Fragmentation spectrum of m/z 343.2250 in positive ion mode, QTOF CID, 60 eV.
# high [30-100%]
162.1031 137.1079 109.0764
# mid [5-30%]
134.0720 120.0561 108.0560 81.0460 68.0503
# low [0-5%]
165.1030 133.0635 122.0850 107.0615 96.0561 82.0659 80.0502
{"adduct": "[M+H]+", "formula": "C18H26N6O", "smiles": "CCn1nc(C)c(CC(=O)NCC2CCCN2c2cccnn2)c1C", "name": "2-(1-ethyl-3,5-dimethyl-1H-pyrazol-4-yl)-N-{[1-(pyridazin-3-yl)pyrrolidin-2-yl]methyl}acetamide"}
